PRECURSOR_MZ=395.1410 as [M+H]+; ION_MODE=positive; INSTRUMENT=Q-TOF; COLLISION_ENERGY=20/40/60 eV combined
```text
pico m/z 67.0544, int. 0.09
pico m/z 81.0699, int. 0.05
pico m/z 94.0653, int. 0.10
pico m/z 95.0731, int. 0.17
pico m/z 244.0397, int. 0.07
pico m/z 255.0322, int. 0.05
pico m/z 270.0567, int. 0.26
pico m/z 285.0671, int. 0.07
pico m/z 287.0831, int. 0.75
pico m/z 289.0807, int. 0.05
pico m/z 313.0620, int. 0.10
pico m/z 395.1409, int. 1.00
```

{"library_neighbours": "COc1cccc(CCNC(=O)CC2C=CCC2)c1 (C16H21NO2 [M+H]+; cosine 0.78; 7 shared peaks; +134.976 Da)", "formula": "C20H21F3N2OS", "fragments": "287.0831 C13H14F3N2S+, 270.0567 C13H11F3NS+, 95.0731 C6H9N+", "smiles": "O=C(CC1C=CCC1)N1CCC(c2nc3cc(C(F)(F)F)ccc3s2)CC1"}
